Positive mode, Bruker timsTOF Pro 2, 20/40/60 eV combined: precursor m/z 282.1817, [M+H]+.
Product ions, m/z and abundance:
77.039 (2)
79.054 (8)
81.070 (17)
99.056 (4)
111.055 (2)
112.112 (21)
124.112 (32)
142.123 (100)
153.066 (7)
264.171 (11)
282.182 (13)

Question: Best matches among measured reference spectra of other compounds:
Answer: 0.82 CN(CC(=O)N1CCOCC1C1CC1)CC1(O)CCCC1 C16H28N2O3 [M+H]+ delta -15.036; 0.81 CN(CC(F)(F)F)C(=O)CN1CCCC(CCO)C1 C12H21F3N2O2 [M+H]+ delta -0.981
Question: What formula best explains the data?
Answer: C14H23N3O3
Question: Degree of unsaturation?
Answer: 5
Question: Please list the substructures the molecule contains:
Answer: amide; alcohol; tertiary amine
Question: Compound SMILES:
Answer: Cc1cc(NC(=O)CCN(C)CC2(O)CCCC2)no1
